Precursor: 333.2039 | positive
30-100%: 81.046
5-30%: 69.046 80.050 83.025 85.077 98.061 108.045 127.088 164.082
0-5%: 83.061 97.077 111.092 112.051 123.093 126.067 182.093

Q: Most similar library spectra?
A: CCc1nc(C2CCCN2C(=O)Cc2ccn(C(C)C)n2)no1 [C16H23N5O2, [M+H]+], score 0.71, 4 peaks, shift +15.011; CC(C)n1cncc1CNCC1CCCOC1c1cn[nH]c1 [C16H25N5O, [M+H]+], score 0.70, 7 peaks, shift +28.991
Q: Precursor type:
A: [M+H]+
Q: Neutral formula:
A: C16H24N6O2
Q: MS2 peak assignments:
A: 164.082 C8H10N3O+; 108.045 C6H6NO+; 81.046 C4H5N2+
Q: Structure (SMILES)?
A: CC(=O)NC1(c2nc(C)no2)CCN(Cc2cncn2C(C)C)C1
Q: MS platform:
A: Bruker timsTOF Pro 2
Q: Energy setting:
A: 60 eV
Q: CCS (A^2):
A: 183.2
